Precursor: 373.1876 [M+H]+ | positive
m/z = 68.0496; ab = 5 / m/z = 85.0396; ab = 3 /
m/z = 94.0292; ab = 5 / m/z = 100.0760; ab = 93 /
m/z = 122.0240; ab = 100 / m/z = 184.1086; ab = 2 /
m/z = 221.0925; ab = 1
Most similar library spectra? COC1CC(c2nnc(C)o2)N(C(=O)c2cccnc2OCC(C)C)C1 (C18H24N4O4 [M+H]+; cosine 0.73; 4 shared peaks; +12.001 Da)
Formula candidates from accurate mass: C11H26ClFN8O3 (+0.8 ppm), C19H24N4O4 (+1.5 ppm), C24H24N2O2 (-9.3 ppm); 71 CHNOPSFCl formulas within 10 ppm
Identify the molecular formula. C19H24N4O4
Interpreted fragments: 122.0240 C6H4NO2+, 100.0760 C5H10NO+, 94.0292 C5H4NO+
Putative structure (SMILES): o1c(C)nnc1C1CC(OC)CN1C(=O)c1ccc(OC2CCCC2)nc1
What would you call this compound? 2-(cyclopentyloxy)-5-[(2R,4S)-4-methoxy-2-(5-methyl-1,3,4-oxadiazol-2-yl)pyrrolidine-1-carbonyl]pyridine
Instrument: Bruker timsTOF Pro 2
Collision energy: 40 eV
CCS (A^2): 192.6
